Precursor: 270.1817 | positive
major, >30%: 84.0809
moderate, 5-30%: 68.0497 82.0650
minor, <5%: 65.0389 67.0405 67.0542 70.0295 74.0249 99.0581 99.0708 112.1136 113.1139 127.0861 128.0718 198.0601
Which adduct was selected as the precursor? [M+H]+. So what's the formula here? C13H23N3O3. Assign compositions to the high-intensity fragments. 84.0809 C5H10N+; 82.0650 C5H8N+; 68.0497 C4H6N+; 67.0405 C4H5N+. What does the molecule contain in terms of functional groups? urea, carbamate, piperidine. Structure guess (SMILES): CCOC(=O)N1CCC(NC(=O)NCC2CC2)CC1. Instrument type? Bruker timsTOF Pro 2. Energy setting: 60 eV. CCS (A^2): 166.4.
